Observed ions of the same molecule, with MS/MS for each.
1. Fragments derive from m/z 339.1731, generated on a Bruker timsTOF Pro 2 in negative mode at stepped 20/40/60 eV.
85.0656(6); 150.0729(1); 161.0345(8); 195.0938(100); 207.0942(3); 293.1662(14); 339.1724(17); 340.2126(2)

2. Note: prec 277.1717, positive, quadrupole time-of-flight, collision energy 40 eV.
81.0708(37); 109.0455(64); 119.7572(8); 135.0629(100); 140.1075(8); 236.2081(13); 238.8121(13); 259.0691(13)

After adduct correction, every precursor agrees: 294.1749 from 339.1731 as [M+HCOO]-, 294.1750 from 277.1717 as [M+H-H2O]+.
Question: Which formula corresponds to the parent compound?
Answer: C16H23FN2O2
Question: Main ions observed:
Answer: from the [M+HCOO]- precursor, 293.1662 C16H22FN2O2-; 195.0938 C10H12FN2O-; 85.0656 C5H9O-
Question: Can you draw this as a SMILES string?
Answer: O=C(NCCCc1cccc(F)c1)NCCC1(O)CCC1
